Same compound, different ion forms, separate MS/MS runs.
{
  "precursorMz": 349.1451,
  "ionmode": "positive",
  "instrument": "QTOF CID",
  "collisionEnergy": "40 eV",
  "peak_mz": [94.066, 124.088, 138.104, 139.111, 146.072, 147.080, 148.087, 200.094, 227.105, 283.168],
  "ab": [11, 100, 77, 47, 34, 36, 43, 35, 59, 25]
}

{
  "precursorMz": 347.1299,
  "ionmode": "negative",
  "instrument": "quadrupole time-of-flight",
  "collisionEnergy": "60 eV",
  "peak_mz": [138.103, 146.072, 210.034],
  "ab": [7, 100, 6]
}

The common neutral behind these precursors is 348.1378 from 349.1451 as [M+H]+; 348.1372 from 347.1299 as [M-H]-.
1. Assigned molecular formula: C15H20N6O2S
2. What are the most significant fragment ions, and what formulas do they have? from the [M+H]+ precursor, 148.087 C8H10N3+; 146.072 C8H8N3+; 138.104 C7H12N3+; 124.088 C6H10N3+; 94.066 C6H8N+
3. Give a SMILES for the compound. Cc1nn(C)c2ncc(S(=O)(=O)Nc3cc(C(C)(C)C)n[nH]3)cc12
